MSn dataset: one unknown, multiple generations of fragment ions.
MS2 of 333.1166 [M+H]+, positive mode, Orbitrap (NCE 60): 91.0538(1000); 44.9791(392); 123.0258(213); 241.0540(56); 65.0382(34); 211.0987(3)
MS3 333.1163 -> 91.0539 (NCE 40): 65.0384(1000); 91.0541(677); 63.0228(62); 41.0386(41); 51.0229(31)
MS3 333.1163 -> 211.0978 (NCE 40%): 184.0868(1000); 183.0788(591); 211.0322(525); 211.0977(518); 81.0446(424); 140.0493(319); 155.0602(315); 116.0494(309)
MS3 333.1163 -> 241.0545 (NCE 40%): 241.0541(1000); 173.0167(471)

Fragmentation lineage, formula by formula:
C19H17N4S+ -(C12H10N4S)-> C7H7+
C19H17N4S+ -(C7H8)-> C12H9N4S+
{"formula": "C19H16N4S", "smiles": "Cn1nc(-c2ccccc2)c2c(=S)n(Cc3ccccc3)ncc21"}
